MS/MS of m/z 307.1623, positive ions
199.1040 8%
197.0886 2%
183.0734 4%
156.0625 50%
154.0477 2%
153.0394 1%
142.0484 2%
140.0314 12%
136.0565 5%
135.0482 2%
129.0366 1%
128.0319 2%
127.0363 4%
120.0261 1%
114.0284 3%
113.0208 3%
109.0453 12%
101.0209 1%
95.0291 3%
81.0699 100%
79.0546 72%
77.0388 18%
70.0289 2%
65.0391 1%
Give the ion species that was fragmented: [M+Na]+
State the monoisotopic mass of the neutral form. 284.1736
Formulas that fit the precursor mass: C14H24N2O4 (-1.9 ppm), C14H27ClF2O (+4.3 ppm), C12H23F3N2O2 (+6.7 ppm), C17H23F3 (-7.4 ppm), C10H20N8O2 (+7.6 ppm); 13 CHNOPSFCl formulas within 10 ppm
Molecular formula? C14H24N2O4
Main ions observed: 183.0734 C6H12N2NaO3+; 81.0699 C6H9+; 79.0546 C6H7+; 77.0388 C6H5+
Substructure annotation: carboxylic acid, amide
Write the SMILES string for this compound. CC(C)CN(CC(N)=O)C(=O)C1CCCC(C(=O)O)C1
Instrument: Bruker timsTOF Pro 2
Collision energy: 60 eV
CCS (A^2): 170.6
